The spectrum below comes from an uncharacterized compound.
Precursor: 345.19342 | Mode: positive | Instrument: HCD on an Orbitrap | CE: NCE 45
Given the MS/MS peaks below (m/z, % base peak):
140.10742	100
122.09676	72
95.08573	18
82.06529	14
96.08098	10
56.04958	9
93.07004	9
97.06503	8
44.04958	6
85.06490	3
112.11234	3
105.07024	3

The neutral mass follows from [M+H]+ as 345.19342 - 1.0073 = 344.1861 Da.
Candidates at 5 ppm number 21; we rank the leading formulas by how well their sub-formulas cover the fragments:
C15H25FN4O4 +0.5 ppm, 100%
C16H29N2O4P -1.0 ppm, 100%
C17H29ClN2O3 -1.5 ppm, 100%
C11H24N10OS +1.8 ppm, 100%
C18H24N4O3 +3.8 ppm, 100%
Tie-break: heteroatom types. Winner C18H24N4O3 (+3.8 ppm, RDBE 9); runner-up C15H25FN4O4 needs more element kinds.
Diagnostic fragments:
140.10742 C8H14NO+, loss of C10H11N3O2
122.09676 C8H12N+, loss of C10H13N3O3
96.08098 C6H10N+, loss of C12H15N3O3
95.08573 C7H11+, loss of C11H14N4O3
93.07004 C7H9+, loss of C11H16N4O3
82.06529 C5H8N+, loss of C13H17N3O3
56.04958 C3H6N+, loss of C15H19N3O3
Structural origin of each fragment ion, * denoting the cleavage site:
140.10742 *C(=O)CCC1CCNCC1
96.08098 *CC1CCNCC1
82.06529 *C1CCNCC1
Hence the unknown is CC1(c2cccc(NC(=O)CCC3CCNCC3)c2)NC(=O)NC1=O, corresponding to C18H24N4O3.
No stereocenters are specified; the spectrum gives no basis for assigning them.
